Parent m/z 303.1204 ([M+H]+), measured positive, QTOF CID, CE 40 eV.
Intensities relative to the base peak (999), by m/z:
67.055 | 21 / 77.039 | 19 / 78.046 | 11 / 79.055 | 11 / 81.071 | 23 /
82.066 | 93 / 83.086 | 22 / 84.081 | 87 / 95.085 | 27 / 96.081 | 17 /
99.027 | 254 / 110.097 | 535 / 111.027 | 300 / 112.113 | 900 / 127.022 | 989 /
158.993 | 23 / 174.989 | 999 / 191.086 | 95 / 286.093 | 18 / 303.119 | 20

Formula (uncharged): C13H22N2O2S2
What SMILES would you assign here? Cc1cc(S(=O)(=O)NCCC2CCCNC2)sc1C
